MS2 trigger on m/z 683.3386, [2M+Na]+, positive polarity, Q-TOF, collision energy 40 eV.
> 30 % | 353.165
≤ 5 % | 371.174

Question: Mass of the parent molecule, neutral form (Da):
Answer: 330.1744
Question: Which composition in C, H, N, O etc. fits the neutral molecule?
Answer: C19H23FN2O2
